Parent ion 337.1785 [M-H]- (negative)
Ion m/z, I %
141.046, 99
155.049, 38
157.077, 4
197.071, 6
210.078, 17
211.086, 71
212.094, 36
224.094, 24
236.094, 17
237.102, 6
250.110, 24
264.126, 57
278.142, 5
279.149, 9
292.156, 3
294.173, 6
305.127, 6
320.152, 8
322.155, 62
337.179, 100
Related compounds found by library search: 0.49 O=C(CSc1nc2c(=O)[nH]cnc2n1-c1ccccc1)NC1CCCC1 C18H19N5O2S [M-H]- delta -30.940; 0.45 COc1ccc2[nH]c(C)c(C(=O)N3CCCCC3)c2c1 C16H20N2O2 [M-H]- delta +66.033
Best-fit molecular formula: C18H22N6O
Chemical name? 2-{1-[5-(1H-indol-3-yl)-4-methyl-4H-1,2,4-triazol-3-yl]piperidin-3-yl}acetamide
Inferred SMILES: Cn1c(-c2c[nH]c3ccccc23)nnc1N1CCCC(CC(N)=O)C1
Which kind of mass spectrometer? Bruker timsTOF Pro 2
CE: 40 eV
CCS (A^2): 186.5
